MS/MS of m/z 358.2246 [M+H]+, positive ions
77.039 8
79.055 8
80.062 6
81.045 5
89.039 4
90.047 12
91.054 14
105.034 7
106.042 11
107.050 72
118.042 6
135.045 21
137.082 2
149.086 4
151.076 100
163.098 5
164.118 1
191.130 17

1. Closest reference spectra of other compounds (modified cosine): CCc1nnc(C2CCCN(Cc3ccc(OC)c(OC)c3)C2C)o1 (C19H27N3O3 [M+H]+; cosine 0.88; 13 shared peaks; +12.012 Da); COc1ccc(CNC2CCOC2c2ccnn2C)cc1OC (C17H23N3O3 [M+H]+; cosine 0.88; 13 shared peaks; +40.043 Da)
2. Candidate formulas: C14H30F3N5S (-0.2 ppm), C11H29ClFN9O (+1.6 ppm), C10H29FN9O2P (+2.1 ppm), C19H27N5O2 (+2.4 ppm), C16H33F2NO3S (+6.7 ppm); 29 CHNOPSFCl formulas within 10 ppm
3. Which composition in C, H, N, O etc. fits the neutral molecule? C19H27N5O2
4. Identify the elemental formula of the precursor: C19H28N5O2+
5. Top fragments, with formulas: 191.130 C10H15N4+, 151.076 C9H11O2+, 135.045 C8H7O2+, 107.050 C7H7O+, 106.042 C5H4N3+, 91.054 C7H7+, 90.047 C7H6+, 79.055 C6H7+
6. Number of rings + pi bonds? 9
7. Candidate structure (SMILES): CNc1cc(N2CCCC2CNCc2ccc(OC)c(OC)c2)ncn1
8. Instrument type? Bruker timsTOF Pro 2
9. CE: 60 eV
10. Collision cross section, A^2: 187.2
